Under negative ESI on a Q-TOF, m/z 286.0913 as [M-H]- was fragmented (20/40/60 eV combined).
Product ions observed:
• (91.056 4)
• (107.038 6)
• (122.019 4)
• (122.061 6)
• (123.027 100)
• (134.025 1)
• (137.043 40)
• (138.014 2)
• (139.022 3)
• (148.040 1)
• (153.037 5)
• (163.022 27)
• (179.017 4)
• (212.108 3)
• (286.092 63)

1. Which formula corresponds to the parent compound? C16H17NO2S
2. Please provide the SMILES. COc1cccc(NC(=O)CSc2ccc(C)cc2)c1
